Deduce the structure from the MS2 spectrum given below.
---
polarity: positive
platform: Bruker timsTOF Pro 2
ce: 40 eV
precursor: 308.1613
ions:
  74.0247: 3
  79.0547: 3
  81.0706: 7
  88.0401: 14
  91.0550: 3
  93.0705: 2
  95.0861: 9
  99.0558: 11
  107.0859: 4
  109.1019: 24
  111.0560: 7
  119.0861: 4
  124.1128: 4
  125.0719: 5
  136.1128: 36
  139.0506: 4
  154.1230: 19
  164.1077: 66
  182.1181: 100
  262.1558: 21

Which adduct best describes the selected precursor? [M+H]+
What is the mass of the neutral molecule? 307.1532
Ion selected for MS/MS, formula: C15H22N3O4+
Dominant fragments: 262.1558 C14H20N3O2+; 182.1181 C10H16NO2+; 164.1077 C10H14NO+; 136.1128 C9H14N+; 109.1019 C8H13+
What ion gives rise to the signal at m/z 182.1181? C10H16NO2+
What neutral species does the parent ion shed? CH2O2 (formic acid (or H2O + CO)) to 262.1558
What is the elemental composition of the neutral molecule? C15H21N3O4
Anyone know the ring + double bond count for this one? 7
What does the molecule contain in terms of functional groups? carboxylic acid; amide; tertiary amine; pyrrolidine
Can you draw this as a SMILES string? Cc1cc(NC(=O)CN2C(C(=O)O)CC3CCCCC32)no1
